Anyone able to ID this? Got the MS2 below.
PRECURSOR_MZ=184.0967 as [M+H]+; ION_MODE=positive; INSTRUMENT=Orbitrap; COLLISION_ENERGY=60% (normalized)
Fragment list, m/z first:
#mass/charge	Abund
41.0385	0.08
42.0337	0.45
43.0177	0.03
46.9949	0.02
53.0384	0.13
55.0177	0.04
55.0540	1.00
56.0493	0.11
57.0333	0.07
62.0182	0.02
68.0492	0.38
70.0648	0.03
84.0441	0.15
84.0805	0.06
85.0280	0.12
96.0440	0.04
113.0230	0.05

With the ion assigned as [M+H]+, the free molecule has mass 184.0967 - 1.0073 = 183.0894.
Candidates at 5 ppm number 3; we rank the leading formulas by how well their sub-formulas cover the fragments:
C9H13NO3 -0.7 ppm, 98%
C7H15F2NS +0.5 ppm, 66%
C4H14ClN5O +4.0 ppm, 2%
Flag: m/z 84.0441 has no C7H15F2NS-derived formula; C9H13NO3 gives C4H6NO+.
C9H13NO3 (-0.7 ppm, RDBE 4) gives the best fit to the product ions.
Main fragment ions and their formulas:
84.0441 C4H6NO+, loss of C5H8O2
68.0492 C4H6N+, loss of C5H8O3
55.0540 C4H7+, loss of C5H7NO3
53.0384 C4H5+, loss of C5H9NO3
42.0337 C2H4N+, loss of C7H10O3
Note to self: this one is O=C1CC(C(=O)O)CN1CC1CC1, C9H13NO3.
